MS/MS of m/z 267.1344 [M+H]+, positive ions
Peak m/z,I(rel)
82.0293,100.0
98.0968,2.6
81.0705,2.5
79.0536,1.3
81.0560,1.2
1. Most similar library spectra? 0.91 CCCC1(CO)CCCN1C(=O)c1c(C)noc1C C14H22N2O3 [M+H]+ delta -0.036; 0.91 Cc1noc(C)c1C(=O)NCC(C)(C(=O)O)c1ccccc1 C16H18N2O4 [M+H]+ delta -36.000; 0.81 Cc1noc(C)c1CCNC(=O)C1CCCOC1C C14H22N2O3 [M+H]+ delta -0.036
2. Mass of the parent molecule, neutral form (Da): 266.1267
3. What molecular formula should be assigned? C13H18N2O4
4. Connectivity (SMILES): Cc1noc(C)c1C(=O)N1CC(C)C(C)(C(=O)O)C1
5. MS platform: Bruker timsTOF Pro 2
6. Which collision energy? 60 eV
7. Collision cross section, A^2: 158.3
